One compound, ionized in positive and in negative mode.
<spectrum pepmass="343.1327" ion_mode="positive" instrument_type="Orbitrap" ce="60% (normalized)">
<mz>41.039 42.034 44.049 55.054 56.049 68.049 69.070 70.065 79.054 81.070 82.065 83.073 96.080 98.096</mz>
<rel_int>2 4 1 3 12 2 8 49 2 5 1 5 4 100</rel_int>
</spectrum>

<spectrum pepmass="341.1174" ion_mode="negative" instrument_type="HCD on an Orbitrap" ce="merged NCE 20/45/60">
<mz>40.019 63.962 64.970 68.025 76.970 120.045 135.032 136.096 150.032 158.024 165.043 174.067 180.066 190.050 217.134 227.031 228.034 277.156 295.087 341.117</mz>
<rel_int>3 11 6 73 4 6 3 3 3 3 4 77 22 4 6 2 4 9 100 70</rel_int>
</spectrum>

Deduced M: 342.1254 from 343.1327 as [M+H]+; 342.1247 from 341.1174 as [M-H]-.
{"formula": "C15H22N2O5S", "fragments": "from the [M+H]+ precursor, 98.096 C6H12N+; 81.070 C6H9+; 70.065 C4H8N+; 69.070 C5H9+; 56.049 C3H6N+", "smiles": "COC(=O)c1ccc(S(=O)(=O)NC2CCCNC2C)cc1OC"}
